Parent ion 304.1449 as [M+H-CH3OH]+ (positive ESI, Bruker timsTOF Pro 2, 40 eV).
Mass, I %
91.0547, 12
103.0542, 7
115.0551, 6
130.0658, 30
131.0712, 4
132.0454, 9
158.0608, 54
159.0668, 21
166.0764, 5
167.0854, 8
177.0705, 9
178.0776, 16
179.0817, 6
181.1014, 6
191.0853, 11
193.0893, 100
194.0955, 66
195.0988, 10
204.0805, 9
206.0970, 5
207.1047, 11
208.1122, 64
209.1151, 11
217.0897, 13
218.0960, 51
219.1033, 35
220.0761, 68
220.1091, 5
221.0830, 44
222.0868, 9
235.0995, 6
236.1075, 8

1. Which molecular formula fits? C20H21N3O2
2. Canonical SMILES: COC(C)(C(=O)Nc1cccc(Cn2cccn2)c1)c1ccccc1
